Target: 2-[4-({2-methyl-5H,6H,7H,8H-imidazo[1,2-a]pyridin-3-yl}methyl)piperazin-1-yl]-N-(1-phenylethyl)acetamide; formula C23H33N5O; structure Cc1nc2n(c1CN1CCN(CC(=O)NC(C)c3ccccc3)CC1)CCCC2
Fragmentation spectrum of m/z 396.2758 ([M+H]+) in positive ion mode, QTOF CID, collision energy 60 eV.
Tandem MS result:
(95.061; 48)  (96.069; 36)  (98.085; 55)  (105.071; 42)  (108.069; 52)  (109.077; 31)  (111.093; 79)  (121.077; 93)  (134.085; 34)  (137.108; 462)  (149.108; 999)
